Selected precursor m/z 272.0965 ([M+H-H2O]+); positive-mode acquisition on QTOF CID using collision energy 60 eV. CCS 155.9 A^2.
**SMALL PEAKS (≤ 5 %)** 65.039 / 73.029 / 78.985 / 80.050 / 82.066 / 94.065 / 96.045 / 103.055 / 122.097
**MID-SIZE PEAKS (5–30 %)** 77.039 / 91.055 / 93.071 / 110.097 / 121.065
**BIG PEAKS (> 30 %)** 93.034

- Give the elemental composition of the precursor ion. C12H18NO4S+
- Major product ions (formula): 93.034 C6H5O+; 91.055 C7H7+; 77.039 C6H5+
- Seeing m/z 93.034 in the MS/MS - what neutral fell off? C6H13NO3S
- Which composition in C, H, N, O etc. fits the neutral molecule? C12H19NO5S
- Double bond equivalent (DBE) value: 4
- Proposed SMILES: CC(C(=O)NC1C2CCC(C2)C1C(=O)O)S(C)(=O)=O
